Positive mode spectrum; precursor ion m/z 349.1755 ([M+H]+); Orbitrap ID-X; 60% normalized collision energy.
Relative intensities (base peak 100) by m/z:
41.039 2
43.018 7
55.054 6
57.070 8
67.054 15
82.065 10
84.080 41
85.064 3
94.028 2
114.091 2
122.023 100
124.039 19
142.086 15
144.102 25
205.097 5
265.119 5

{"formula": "C18H24N2O5", "smiles": "COC(=O)C1CCCCN1C(=O)c1ccc(OC2CCOCC2)nc1"}
